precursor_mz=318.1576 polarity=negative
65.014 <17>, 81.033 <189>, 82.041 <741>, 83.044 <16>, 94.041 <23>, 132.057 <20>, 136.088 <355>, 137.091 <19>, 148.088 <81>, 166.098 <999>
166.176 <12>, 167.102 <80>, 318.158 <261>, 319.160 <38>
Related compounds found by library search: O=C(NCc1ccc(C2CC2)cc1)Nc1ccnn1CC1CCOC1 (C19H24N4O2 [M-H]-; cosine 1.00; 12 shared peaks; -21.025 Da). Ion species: [M-H]-. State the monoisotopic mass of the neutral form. 319.1644. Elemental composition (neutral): C15H21N5O3. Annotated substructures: urea, pyrazole. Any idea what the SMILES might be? Cc1noc(C)c1CNC(=O)Nc1ccnn1CC1CCOC1. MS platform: Bruker timsTOF Pro 2. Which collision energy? stepped 20/40/60 eV. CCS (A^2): 179.7.
